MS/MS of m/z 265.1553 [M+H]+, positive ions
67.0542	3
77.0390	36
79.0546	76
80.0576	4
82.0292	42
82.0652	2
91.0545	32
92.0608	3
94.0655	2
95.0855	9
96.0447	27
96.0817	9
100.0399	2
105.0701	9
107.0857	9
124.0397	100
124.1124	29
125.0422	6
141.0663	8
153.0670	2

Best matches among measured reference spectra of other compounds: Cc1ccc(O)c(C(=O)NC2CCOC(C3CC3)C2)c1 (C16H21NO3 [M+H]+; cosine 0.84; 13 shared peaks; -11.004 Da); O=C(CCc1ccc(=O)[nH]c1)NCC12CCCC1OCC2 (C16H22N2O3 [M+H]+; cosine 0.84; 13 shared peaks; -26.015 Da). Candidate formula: C14H20N2O3. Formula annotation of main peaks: 124.0397 C6H6NO2+, 82.0292 C4H4NO+, 79.0546 C6H7+. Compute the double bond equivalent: 6. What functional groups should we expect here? amide, alcohol, piperidine. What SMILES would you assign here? Cc1cc(CC(=O)N2CCC(O)CC23CCC3)on1. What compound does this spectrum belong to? 1-{8-hydroxy-5-azaspiro[3.5]nonan-5-yl}-2-(3-methyl-1,2-oxazol-5-yl)ethan-1-one. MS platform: Bruker timsTOF Pro 2. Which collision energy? 40 eV. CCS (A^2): 161.9.
